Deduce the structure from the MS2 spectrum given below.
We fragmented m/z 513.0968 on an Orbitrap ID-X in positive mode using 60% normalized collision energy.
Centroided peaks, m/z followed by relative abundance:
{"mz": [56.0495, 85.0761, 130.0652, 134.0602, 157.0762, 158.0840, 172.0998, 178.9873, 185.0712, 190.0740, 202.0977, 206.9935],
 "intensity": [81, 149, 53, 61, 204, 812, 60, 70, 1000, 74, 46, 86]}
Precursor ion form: [M+H]+. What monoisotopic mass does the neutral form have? 512.0897. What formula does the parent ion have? C22H21ClF3N4O3S+. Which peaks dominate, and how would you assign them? 185.0712 C11H9N2O+, 158.0840 C10H10N2+, 157.0762 C10H9N2+. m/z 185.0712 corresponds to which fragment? C11H9N2O+. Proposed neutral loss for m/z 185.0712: C11H12ClF3N2O2S. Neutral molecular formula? C22H20ClF3N4O3S. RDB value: 13. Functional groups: amide, sulfonamide, benzene ring, piperazine, pyrazole, trifluoromethyl, aryl chloride. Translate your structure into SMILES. FC(F)(F)c1cc(S(=O)(=O)N2CCN(C(=O)c3ccc(-n4nccc4C)cc3)CC2)ccc1Cl. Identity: Smurf1-IN-A01.
